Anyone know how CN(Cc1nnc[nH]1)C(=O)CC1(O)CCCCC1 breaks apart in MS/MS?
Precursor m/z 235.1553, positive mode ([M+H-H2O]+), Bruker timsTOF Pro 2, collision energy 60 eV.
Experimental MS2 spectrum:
{70.0412:100% 95.0863:50% 82.0413:24% 93.0701:21% 91.0551:18% 77.0394:16% 79.0549:8% 67.0554:6% 113.0836:4% 80.0631:4% 81.0700:3%}
